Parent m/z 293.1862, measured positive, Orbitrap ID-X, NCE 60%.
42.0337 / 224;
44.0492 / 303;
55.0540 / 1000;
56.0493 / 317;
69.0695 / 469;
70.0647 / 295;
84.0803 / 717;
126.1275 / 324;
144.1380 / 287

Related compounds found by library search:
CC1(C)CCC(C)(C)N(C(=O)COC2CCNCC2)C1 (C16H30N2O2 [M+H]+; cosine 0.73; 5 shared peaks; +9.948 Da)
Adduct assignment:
[M+H]+
Give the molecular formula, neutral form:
C16H24N2O3
Top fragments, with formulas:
126.1275 C8H16N+; 84.0803 C5H10N+; 69.0695 C5H9+; 56.0493 C3H6N+; 55.0540 C4H7+
Lost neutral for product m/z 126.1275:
C8H9NO3
Which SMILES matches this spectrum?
CCC1(CO)CCN(C(=O)Nc2cccc(OC)c2)CC1
